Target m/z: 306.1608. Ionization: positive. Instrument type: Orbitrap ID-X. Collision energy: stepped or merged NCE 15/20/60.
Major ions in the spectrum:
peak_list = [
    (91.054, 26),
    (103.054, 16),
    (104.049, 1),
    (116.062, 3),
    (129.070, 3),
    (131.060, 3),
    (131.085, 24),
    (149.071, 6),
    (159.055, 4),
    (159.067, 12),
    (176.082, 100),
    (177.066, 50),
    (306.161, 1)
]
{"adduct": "[M+H]+", "formula": "C19H19N3O", "groups": "amide, benzene ring, imidazole", "smiles": "C(=O)(NC1(c2ccccc2)CCC1)c1cccc2[nH]c(C)nc12"}
